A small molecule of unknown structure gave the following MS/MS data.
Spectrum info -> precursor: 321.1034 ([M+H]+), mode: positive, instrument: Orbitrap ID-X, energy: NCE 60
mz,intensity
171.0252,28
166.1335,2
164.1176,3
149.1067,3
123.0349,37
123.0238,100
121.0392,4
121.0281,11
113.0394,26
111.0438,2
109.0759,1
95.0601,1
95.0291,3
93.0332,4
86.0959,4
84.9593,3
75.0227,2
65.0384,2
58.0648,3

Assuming [M+H]+, what neutral mass results? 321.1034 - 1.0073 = 320.0961 Da.
Accurate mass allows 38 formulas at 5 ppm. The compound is C16H14F2N2O3 (-3.5 ppm, 10 rings plus double bonds).
Here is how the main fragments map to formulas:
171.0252 C8H5F2O2+, loss of C8H10N2O
123.0238 C7H4FO+, loss of C9H11FN2O2
121.0392 C6H5N2O+, loss of C10H10F2O2
121.0281 C7H5O2+, loss of C9H10F2N2O
93.0332 C6H5O+, loss of C10H10F2N2O2
The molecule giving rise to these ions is CC1CN(C(=O)c2ccccc2OC(F)F)c2cccnc2O1 (C16H14F2N2O3).
